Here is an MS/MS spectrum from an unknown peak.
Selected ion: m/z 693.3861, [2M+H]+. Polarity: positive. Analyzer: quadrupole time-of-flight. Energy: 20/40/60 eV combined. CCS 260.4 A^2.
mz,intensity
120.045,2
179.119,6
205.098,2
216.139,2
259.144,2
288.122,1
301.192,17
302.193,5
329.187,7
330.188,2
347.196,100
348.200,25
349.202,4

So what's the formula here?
C19H26N2O4
Structure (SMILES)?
CC(C)NC(=O)c1ccc(NC(=O)CC2(C(=O)O)CCCCC2)cc1
